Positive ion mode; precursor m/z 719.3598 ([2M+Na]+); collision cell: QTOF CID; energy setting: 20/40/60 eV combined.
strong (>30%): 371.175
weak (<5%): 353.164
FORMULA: C19H25FN2O3
PRECURSOR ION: C38H50F2N4NaO6+
